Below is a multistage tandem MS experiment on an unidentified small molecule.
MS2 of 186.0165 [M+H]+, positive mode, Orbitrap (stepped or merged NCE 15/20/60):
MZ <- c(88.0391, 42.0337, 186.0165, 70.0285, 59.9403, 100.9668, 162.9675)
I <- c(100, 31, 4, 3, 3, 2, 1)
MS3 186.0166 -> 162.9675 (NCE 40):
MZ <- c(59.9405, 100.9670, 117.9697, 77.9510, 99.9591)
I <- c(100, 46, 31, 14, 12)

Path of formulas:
C3H9NO6P+ -(H7O)-> C3H2NO5P+
{"formula": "C3H8NO6P", "class": "Organic acids and derivatives > Carboxylic acids and derivatives > Amino acids, peptides, and analogues", "np_class": "Amino acids and Peptides > Small peptides", "name": "dl-O-Phosphoserine", "smiles": "NC(COP(=O)(O)O)C(=O)O"}
